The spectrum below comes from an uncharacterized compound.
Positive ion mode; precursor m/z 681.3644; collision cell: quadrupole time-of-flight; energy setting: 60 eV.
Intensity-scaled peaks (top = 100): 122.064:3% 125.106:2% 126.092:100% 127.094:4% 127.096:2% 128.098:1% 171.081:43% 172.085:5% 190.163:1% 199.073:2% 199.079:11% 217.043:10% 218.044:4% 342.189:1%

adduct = [2M+H]+
formula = C20H24N2O3
name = 3-[2-(7-methoxynaphthalen-1-yl)acetamido]cyclohexane-1-carboxamide
smiles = c12cc(OC)ccc1cccc2CC(=O)NC1CCCC(C(N)=O)C1
